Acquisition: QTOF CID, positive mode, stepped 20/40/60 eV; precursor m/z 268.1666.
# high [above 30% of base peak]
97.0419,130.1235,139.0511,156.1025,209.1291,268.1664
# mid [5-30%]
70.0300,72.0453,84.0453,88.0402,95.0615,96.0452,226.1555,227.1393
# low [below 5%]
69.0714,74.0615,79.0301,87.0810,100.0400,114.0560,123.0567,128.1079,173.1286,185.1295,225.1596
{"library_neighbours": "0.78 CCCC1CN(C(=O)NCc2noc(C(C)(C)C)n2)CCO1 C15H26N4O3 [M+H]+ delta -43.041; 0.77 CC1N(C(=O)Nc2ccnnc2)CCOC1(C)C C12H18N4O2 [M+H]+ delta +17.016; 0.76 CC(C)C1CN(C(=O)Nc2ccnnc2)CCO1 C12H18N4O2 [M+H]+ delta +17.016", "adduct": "[M+H]+", "formula": "C13H21N3O3", "fragments": "209.1291 C11H17N2O2+, 156.1025 C8H14NO2+, 139.0511 C6H7N2O2+, 130.1235 C7H16NO+, 97.0419 C4H5N2O+", "name": "N-[(2-methyl-1,3-oxazol-5-yl)methyl]-2-propylmorpholine-4-carboxamide", "smiles": "CCCC1CN(C(=O)NCc2cnc(C)o2)CCO1"}
